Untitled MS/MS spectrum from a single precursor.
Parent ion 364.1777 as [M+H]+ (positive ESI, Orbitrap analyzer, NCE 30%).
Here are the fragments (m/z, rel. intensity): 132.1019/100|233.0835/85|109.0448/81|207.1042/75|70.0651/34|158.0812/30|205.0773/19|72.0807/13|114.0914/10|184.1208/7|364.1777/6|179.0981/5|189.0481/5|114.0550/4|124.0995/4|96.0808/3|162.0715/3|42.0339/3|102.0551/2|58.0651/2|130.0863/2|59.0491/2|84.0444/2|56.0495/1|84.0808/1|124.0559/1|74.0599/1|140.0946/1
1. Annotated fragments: 233.0835 C11H10FN4O+; 207.1042 C10H12FN4+; 158.0812 C7H12NO3+; 132.1019 C6H14NO2+; 114.0914 C6H12NO+; 109.0448 C7H6F+; 72.0807 C4H10N+; 70.0651 C4H8N+
2. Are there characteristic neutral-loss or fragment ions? 109.0448 = fluorobenzyl
3. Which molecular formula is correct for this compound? C17H22FN5O3
4. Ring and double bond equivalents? 9
5. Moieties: alcohol, urea, benzene ring, morpholine, aryl fluoride
6. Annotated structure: Cc1c(NC(=O)N2CC(C)OC(CO)C2)nnn1Cc1cccc(F)c1
